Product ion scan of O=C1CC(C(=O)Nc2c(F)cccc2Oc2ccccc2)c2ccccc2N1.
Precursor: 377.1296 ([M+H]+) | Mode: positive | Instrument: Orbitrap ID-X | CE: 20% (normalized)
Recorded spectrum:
- STRONG, 30-100%: 146.0600 [C9H8NO+]
- MEDIUM, 5-30%: 174.0551 [C10H8NO2+], 204.0820 [C12H11FNO+]
